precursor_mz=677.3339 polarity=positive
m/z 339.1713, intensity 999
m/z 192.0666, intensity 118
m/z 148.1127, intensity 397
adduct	[2M+H]+
formula	C20H22N2O3
groups	amide; lactam; phenol; benzene ring
smiles	c1(NC(=O)C2CC(=O)N(c3cccc(C(C)C)c3)C2)ccccc1O
instrument	Bruker timsTOF Pro 2
collision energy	40 eV
ccs	258.3
